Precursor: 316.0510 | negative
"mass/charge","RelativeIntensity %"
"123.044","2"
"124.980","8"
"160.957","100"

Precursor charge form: [M-H]-. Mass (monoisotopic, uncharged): 317.0585. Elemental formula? C14H17Cl2NO3. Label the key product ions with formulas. 160.957 C6H3Cl2O-; 124.980 C6H2ClO-. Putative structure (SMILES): O=C(O)CCN1CCCC(Oc2ccc(Cl)c(Cl)c2)C1. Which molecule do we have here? 3-[3-(3,4-dichlorophenoxy)piperidin-1-yl]propanoic acid. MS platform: Bruker timsTOF Pro 2. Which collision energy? 40 eV. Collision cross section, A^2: 194.7.
